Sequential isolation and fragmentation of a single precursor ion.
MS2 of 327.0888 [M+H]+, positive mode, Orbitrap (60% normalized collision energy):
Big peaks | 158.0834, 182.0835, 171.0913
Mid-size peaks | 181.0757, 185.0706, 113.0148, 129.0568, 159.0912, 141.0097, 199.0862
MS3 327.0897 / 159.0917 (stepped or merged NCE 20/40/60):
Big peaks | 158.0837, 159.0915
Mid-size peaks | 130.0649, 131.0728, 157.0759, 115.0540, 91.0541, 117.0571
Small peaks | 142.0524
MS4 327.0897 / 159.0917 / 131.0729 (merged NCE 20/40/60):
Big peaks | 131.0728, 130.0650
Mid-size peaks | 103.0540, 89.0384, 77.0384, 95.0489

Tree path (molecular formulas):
C18H16ClN2O2+, minus C8H5ClO2 gives C10H11N2+, minus CH2N gives C9H9N+
Formula	C18H15ClN2O2
Smiles	c1ccc(NC(=O)COc2ccccc2Cl)c2nc(C)ccc12
